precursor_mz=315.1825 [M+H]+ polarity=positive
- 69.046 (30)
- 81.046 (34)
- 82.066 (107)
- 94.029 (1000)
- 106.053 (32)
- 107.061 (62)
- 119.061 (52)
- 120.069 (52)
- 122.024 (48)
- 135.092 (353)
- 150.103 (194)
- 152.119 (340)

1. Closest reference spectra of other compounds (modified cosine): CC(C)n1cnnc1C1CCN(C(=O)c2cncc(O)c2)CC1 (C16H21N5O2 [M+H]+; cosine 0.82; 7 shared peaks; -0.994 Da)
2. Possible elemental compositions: C12H25F3N4S (+0.1 ppm), C17H22N4O2 (+3.0 ppm), C13H27FO7 (+3.6 ppm), C13H28ClFN2O3 (-6.4 ppm); 28 CHNOPSFCl formulas within 10 ppm
3. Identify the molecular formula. C17H22N4O2
4. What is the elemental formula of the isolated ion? C17H23N4O2+
5. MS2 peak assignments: 152.119 C8H14N3+; 150.103 C8H12N3+; 135.092 C8H11N2+; 120.069 C7H8N2+; 119.061 C7H7N2+; 107.061 C6H7N2+; 94.029 C5H4NO+; 82.066 C5H8N+
6. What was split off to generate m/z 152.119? C9H9NO2
7. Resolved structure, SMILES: CC(C)Oc1cccc(C(=O)N2CCC(c3ncc[nH]3)CC2)n1
8. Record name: 2-[4-(1H-imidazol-2-yl)piperidine-1-carbonyl]-6-(propan-2-yloxy)pyridine
9. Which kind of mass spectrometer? Bruker timsTOF Pro 2
10. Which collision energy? 60 eV
11. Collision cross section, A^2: 172.8
